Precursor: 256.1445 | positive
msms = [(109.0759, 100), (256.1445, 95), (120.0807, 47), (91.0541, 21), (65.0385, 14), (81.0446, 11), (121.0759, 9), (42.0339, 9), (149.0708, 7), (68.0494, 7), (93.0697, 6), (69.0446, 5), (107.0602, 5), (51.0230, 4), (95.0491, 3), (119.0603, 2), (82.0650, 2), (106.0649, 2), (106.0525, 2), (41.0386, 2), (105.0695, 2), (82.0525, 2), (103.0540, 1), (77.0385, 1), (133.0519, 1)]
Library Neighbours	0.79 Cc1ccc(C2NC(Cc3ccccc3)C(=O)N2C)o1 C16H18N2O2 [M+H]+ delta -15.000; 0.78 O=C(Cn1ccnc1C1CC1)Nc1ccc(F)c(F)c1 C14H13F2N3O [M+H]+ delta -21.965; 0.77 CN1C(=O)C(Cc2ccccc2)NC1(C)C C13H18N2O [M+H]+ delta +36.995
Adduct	[M+H]+
Formula	C15H17N3O
Fragments	149.0708 C8H9N2O+, 121.0759 C7H9N2+, 120.0807 C8H10N+, 109.0759 C6H9N2+, 93.0697 C7H9+, 91.0541 C7H7+, 81.0446 C4H5N2+, 42.0339 C2H4N+
Smiles	Cc1ccccc1NC(=O)Cn1ccnc1C1CC1
Name	2-(2-cyclopropyl-1H-imidazol-1-yl)-N-(2-methylphenyl)acetamide
Instrument	Orbitrap ID-X, MSn scans merged into one pseudo-MS2
Collision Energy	stepped or merged NCE 20/40/45/60
